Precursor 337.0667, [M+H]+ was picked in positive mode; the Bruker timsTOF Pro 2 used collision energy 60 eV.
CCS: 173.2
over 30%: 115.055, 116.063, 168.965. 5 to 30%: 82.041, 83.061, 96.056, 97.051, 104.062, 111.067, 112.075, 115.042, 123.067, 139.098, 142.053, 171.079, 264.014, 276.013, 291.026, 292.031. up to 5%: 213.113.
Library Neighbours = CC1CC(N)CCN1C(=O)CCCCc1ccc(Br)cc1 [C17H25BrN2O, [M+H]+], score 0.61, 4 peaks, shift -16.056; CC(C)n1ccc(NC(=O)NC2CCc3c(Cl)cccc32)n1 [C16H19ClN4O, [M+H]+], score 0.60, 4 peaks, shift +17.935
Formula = C14H17BrN4O
Fragments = 276.013 C12H11BrN3+, 168.965 C7H6Br+, 139.098 C6H11N4+, 123.067 C5H7N4+, 116.063 C9H8+, 115.055 C9H7+, 96.056 C4H6N3+, 82.041 C3H4N3+
Smiles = Cc1nnc(N2CCOC(c3ccc(Br)cc3)C2)n1C
